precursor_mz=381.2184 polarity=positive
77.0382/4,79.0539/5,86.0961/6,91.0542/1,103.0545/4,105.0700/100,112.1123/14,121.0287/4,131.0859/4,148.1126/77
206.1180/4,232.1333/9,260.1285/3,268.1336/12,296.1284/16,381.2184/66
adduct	[M+H]+
candidate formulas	C23H28N2O3 (+3.0 ppm), C17H30F2N2O5 (-3.0 ppm), C11H28F4N8S (+4.6 ppm), C16H33N2O6P (+9.2 ppm), C21H27F3N2O (+9.4 ppm); 50 CHNOPSFCl formulas within 10 ppm
formula	C23H28N2O3
fragments	296.1284 C18H18NO3+, 148.1126 C10H14N+, 105.0700 C8H9+
neutral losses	C5H11N (piperidine) to 296.1284
smiles	CC(Oc1ccccc1C(=O)N1CCCCC1)C(=O)NCCc1ccccc1
instrument	Bruker timsTOF Pro 2
collision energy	20/40/60 eV combined
ccs	194.5
